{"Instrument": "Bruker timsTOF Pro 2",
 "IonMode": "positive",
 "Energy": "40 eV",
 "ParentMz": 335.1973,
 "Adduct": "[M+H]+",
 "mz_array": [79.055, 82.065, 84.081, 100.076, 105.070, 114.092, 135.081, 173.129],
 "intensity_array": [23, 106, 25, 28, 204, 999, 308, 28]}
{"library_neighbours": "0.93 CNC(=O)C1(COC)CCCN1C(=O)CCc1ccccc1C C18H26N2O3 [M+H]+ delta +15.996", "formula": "C18H26N2O4", "fragments": "135.081 C9H11O+; 114.092 C6H12NO+; 105.070 C8H9+; 82.065 C5H8N+", "name": "1-[2-(2-methoxy-5-methylphenyl)acetyl]-2-(methoxymethyl)-N-methylpyrrolidine-2-carboxamide", "smiles": "C(=O)(Cc1cc(C)ccc1OC)N1CCCC1(COC)C(=O)NC"}
